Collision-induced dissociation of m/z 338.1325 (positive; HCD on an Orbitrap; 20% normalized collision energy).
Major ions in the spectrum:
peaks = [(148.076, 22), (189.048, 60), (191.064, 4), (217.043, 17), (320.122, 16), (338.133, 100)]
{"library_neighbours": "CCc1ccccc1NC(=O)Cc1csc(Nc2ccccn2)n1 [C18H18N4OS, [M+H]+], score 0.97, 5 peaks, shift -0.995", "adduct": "[M+H]+", "formula": "C19H19N3OS", "fragments": "320.122 C19H18N3S+; 217.043 C11H9N2OS+; 191.064 C10H11N2S+; 189.048 C10H9N2S+; 148.076 C9H10NO+", "neutral_losses": "H2O (water) to 320.122", "smiles": "Cc1cccc(NC(=O)Cc2csc(Nc3ccccc3)n2)c1C"}
